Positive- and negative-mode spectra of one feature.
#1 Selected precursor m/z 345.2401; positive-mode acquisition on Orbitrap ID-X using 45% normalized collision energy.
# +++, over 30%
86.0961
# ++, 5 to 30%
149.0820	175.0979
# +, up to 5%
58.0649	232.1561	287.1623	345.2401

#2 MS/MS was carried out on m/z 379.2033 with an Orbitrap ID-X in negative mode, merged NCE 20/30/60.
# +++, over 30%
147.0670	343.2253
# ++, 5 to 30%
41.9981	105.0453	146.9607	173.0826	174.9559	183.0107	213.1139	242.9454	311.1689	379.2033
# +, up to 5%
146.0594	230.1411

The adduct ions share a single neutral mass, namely 344.2328 from 345.2401 as [M+H]+; 344.2339 from 379.2033 as [M+Cl]-.
formula	C18H28N6O
fragments	from the [M+H]+ precursor, 175.0979 C9H11N4+; 149.0820 C7H9N4+; 86.0961 C5H12N+; 58.0649 C3H8N+
smiles	CCN(CC)CC(=O)NCC1CC(Nc2ncnc3cc(C)[nH]c23)C1
